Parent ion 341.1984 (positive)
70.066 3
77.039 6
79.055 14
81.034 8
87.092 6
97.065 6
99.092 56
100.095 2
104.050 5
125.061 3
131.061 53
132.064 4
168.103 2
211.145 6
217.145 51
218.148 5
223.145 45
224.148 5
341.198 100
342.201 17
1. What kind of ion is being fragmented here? [M+H]+
2. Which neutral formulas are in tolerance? C9H25FN10OS (-1.9 ppm), C19H24N4O2 (+3.5 ppm), C11H29ClN8S (-3.9 ppm), C13H29ClN4O4 (+10.0 ppm); 36 CHNOPSFCl formulas within 10 ppm
3. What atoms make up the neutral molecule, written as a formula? C19H24N4O2
4. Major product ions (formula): 223.145 C12H19N2O2+, 217.145 C12H17N4+, 211.145 C11H19N2O2+, 131.061 C8H7N2+, 99.092 C5H11N2+, 97.065 C6H9O+, 81.034 C5H5O+, 79.055 C6H7+
5. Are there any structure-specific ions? 77.039 = phenyl
6. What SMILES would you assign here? O=C(C1CC2CCC1O2)N1CCN(Cc2nc3ccccc3[nH]2)CC1
7. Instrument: Bruker timsTOF Pro 2
8. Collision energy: 20/40/60 eV combined
9. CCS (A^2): 182.9
